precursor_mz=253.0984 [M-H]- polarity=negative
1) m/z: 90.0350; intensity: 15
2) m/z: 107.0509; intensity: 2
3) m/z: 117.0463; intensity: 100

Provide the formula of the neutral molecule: C15H14N2O2. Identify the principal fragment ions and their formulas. 117.0463 C7H5N2-, 90.0350 C6H4N-. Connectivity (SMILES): Cc1oc(C)c(C(=O)Nc2cccc(C#N)c2)c1C. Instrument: Bruker timsTOF Pro 2. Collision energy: 60 eV. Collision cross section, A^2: 162.4.
